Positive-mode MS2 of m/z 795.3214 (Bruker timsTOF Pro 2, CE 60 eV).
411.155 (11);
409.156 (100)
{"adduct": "[2M+Na]+", "formula": "C21H26N2O3S"}
